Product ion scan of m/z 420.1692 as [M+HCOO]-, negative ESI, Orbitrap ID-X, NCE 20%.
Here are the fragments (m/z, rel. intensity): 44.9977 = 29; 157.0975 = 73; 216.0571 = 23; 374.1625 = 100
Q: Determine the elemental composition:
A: C18H22FN5O3
Q: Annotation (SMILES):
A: c1nccn1-c1ccc(CNC(=O)N2CCN(C(=O)COC)CC2)cc1F
